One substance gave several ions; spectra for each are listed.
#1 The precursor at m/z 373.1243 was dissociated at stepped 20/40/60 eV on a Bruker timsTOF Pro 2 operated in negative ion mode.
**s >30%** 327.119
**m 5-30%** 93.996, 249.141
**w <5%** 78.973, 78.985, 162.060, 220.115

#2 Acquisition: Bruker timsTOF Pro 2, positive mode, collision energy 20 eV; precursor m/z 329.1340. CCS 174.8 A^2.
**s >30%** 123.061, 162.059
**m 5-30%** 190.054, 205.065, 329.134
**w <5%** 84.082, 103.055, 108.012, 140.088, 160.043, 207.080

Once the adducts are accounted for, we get 328.1261 from 373.1243 as [M+HCOO]-; 328.1267 from 329.1340 as [M+H]+.
formula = C15H21FN2O3S
fragments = from the [M+HCOO]- precursor, 327.119 C15H20FN2O3S-, 249.141 C14H18FN2O-, 93.996 CH4NO2S-, 78.973 HNO2S-
smiles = Cc1ccc(CNC(=O)C2CCN(S(C)(=O)=O)CC2)cc1F
